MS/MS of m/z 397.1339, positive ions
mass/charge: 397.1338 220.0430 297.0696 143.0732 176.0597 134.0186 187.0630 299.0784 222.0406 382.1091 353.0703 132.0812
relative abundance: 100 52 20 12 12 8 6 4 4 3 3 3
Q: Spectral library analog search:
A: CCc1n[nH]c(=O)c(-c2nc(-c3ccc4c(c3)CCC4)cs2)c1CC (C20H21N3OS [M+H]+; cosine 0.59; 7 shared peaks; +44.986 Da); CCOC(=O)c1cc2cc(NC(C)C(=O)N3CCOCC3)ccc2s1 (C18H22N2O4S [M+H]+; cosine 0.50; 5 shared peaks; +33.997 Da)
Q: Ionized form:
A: [M+H]+
Q: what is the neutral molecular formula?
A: C20H20N4O3S
Q: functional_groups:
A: carbamate; benzene ring; thiazole
Q: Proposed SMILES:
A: CCc1n[nH]c(=O)c(-c2nc(-c3ccc(N4CCOC4=O)cc3)cs2)c1CC
Q: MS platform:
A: Bruker timsTOF Pro 2
Q: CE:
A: 40 eV
Q: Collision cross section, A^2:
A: 197.9
